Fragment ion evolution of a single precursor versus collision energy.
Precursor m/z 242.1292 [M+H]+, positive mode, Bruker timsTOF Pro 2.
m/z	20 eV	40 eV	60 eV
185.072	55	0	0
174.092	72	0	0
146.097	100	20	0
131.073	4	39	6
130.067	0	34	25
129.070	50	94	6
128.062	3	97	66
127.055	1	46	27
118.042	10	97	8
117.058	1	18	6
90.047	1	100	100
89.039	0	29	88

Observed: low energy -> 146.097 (C10H12N+) base peak; high energy -> 90.047 (C7H6+) base peak.
1. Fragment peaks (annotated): 185.072 C11H9N2O+; 174.092 C11H12NO+; 146.097 C10H12N+; 131.073 C9H9N+; 130.067 C9H8N+; 117.058 C8H7N+; 90.047 C7H6+; 89.039 C7H5+
2. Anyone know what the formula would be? C14H15N3O
3. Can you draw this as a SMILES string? c1cc(Cn2cccn2)ccc1C(=O)NC1CC1
